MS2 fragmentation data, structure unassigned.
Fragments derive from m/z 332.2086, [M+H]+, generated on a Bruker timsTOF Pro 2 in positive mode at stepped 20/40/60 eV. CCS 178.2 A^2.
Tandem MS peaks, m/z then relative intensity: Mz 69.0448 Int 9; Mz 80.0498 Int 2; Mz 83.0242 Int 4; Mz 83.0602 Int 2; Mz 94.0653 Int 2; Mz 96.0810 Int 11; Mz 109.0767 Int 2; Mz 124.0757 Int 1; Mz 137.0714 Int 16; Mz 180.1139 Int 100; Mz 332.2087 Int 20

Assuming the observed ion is [M+H]+, M is 332.2086 - 1.0073 = 331.2013 Da.
With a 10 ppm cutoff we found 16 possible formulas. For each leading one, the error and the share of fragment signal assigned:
C17H25N5O2 +1.5 ppm, 100%
C12H26ClN9 +4.1 ppm, 100%
C15H24F3N5 +8.9 ppm, 100%
Tie-break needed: C17H25N5O2 = C12H26ClN9 on fragment coverage. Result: C17H25N5O2 (+1.5 ppm, RDBE 8).
Fragment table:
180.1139 C9H14N3O+, loss of C8H12N2O
137.0714 C7H9N2O+, loss of C10H17N3O
96.0810 C6H10N+, loss of C11H16N4O2
83.0242 C3H3N2O+, loss of C14H23N3O
69.0448 C3H5N2+, loss of C14H21N3O2
Output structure O1CCC(CN2CCC(c3nc(C)no3)CC2)C1c1ccnn1C, formula C17H25N5O2.
